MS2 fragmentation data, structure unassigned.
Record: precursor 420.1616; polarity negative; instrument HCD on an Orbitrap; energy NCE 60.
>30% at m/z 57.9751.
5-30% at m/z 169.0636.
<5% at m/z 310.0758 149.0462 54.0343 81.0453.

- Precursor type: [M-H]-
- Elemental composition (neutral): C21H23N7OS
- Identify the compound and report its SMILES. Cc1cccc(-c2nc3sc(N4CCCCC4)nn3c2NC(=O)c2ccnn2C)c1
